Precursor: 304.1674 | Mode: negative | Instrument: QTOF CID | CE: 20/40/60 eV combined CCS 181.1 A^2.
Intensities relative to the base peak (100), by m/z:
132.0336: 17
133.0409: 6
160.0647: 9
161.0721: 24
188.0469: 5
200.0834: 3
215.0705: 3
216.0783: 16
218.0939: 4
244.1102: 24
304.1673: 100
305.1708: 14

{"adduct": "[M-H]-", "neutral_mass": "305.1739", "formula": "C16H23N3O3", "fragments": "244.1102 C13H14N3O2-; 216.0783 C11H10N3O2-; 161.0721 C9H9N2O-; 160.0647 C9H8N2O-; 132.0336 C7H4N2O-", "smiles": "CCC(O)CN(CC)C(=O)c1ccc2c(c1)[nH]c(=O)n2CC"}
